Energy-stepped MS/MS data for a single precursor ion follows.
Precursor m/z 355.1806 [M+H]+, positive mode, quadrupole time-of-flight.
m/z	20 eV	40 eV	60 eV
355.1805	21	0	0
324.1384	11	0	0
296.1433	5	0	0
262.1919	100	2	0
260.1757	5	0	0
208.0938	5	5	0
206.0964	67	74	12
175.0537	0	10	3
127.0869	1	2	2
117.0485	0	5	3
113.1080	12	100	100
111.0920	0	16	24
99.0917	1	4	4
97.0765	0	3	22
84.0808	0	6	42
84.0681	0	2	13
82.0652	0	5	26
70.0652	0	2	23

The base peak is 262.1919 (C15H24N3O+) when the collision energy is low and 113.1080 (C6H13N2+) when it is high.
Q: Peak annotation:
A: 324.1384 C15H22N3O3S+; 262.1919 C15H24N3O+; 113.1080 C6H13N2+; 111.0920 C6H11N2+; 97.0765 C5H9N2+; 84.0808 C5H10N+; 84.0681 C4H8N2+; 82.0652 C5H8N+
Q: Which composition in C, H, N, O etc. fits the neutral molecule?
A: C16H26N4O3S
Q: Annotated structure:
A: O=C(Nc1ccc(CC)cc1)C(C)N1CCN(S(=O)(=O)NC)CC1
Q: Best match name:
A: N-(4-ethylphenyl)-2-[4-(methylsulfamoyl)piperazin-1-yl]propanamide
